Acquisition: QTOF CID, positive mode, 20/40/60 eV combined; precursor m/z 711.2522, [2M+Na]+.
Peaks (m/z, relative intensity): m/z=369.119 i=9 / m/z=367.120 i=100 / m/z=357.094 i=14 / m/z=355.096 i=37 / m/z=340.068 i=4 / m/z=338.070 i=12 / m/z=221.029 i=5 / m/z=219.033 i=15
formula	C17H20N4O2S
